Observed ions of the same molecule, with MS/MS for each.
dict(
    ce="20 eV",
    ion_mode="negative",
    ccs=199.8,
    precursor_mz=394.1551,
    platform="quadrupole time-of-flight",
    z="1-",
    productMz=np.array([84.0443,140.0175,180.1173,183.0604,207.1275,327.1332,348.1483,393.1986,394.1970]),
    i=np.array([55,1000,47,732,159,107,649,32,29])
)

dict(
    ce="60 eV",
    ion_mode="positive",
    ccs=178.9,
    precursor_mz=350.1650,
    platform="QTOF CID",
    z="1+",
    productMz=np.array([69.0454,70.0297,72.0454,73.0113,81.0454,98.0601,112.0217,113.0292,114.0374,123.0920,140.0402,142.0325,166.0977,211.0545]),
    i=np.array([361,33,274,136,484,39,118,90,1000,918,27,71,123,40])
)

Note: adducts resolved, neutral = 349.1569 from 394.1551 as [M+HCOO]-, 349.1577 from 350.1650 as [M+H]+.
{"formula": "C16H23N5O2S", "fragments": "from the [M+HCOO]- precursor, 348.1483 C16H22N5O2S-, 183.0604 C8H11N2OS-, 140.0175 C6H6NOS-, 84.0443 C4H6NO-", "smiles": "Cc1csc(C2CN(C(=O)NCC(C)Cn3cccn3)CCO2)n1"}
